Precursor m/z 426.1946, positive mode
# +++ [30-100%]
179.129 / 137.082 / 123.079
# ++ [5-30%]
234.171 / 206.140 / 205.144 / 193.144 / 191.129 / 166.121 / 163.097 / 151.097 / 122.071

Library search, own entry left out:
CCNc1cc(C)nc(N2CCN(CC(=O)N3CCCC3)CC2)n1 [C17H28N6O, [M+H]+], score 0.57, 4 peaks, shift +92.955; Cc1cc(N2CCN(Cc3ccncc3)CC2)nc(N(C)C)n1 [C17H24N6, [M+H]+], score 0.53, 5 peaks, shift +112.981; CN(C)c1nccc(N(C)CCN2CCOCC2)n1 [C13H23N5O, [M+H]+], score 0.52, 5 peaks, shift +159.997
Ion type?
[M+H]+
Formula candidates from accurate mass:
C10H27F3N9O4P (-0.6 ppm), C19H31ClF3N3S (-1.4 ppm), C22H27N5O2S (-2.9 ppm); 58 CHNOPSFCl formulas within 5 ppm
What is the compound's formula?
C22H27N5O2S
Annotate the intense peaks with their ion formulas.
206.140 C10H16N5+, 205.144 C11H17N4+, 191.129 C10H15N4+, 179.129 C9H15N4+, 166.121 C8H14N4+, 137.082 C6H9N4+, 123.079 C6H9N3+, 122.071 C6H8N3+
Proposed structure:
CCN(CC)c1ccc(N2CCN(S(=O)(=O)c3ccc4ccccc4c3)CC2)nn1
Which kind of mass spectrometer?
Orbitrap ID-X
Which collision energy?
NCE 60
